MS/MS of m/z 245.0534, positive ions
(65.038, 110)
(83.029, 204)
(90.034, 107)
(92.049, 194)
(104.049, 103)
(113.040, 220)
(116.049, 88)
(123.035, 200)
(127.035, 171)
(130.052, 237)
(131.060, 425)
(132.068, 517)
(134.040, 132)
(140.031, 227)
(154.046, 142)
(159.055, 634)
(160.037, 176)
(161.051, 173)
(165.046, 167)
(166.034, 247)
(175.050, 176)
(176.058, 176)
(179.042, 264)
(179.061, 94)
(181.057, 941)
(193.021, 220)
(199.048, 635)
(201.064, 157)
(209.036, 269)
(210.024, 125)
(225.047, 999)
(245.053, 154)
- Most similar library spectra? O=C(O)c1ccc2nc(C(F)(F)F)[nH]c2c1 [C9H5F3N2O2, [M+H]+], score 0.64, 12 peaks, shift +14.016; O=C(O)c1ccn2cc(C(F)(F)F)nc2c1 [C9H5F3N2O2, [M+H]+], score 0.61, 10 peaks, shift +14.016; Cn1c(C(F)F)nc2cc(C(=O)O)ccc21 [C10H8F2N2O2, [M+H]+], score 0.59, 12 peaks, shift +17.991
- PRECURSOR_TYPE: [M+H]+
- Based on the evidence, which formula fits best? C10H7F3N2O2
- Ion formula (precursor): C10H8F3N2O2+
- Major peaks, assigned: 225.047 C10H7F2N2O2+; 199.048 C9H6F3N2+; 181.057 C9H7F2N2+
- Which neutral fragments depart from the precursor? FH (hydrogen fluoride) to 225.047; CH2O2 (formic acid (or H2O + CO)) to 199.048
- Which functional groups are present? carboxylic acid, benzene ring, imidazole, trifluoromethyl
- SMILES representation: Cn1c(C(F)(F)F)nc2cc(C(=O)O)ccc21
- Instrument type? Orbitrap ID-X
- Which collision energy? NCE 60%
